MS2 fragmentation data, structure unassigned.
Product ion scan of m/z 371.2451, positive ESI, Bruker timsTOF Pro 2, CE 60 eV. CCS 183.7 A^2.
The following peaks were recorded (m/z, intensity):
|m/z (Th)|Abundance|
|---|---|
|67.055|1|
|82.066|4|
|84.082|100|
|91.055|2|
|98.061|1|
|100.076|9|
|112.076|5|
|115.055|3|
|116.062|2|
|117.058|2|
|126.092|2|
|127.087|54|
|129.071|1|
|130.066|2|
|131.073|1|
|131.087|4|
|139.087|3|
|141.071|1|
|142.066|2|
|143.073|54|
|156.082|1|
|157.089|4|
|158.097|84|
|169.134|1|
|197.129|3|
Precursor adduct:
[M+H]+
So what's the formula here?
C21H30N4O2
SMILES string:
Cc1cccc2[nH]cc(CCNC(=O)N3CCCC3CN3CCOCC3)c12
